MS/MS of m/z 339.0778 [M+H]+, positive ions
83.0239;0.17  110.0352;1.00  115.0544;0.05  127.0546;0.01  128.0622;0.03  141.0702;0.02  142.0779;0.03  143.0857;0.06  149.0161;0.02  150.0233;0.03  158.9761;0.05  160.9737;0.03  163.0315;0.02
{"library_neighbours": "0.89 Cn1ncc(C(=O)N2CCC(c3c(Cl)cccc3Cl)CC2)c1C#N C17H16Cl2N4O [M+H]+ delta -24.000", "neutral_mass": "338.0701", "formula": "C15H16Cl2N4O", "fragments": "158.9761 C7H5Cl2+; 143.0857 C11H11+; 142.0779 C11H10+; 115.0544 C9H7+; 110.0352 C4H4N3O+", "groups": "amide, benzene ring, piperidine, aryl chloride", "smiles": "Cn1cnc(C(=O)N2CCC(c3c(Cl)cccc3Cl)CC2)n1", "instrument": "Bruker timsTOF Pro 2", "collision_energy": "60 eV", "ccs": "175.8"}
